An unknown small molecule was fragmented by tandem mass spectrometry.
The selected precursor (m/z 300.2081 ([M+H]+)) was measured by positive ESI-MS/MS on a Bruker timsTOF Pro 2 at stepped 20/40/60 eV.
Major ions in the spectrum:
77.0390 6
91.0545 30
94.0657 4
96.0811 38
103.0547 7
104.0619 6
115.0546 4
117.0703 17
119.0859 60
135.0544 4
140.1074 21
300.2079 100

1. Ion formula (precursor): C18H26N3O+
2. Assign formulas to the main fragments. 119.0859 C9H11+; 117.0703 C9H9+; 103.0547 C8H7+; 96.0811 C6H10N+; 91.0545 C7H7+
3. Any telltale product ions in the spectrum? 91.0545 = benzyl/tropylium; 77.0390 = phenyl
4. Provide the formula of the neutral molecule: C18H25N3O
5. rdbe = 8
6. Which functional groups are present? tertiary amine; benzene ring; piperidine
7. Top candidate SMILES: CCc1ccccc1Cc1noc(CC2CCN(C)CC2)n1
8. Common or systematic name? 4-({3-[(2-ethylphenyl)methyl]-1,2,4-oxadiazol-5-yl}methyl)-1-methylpiperidine
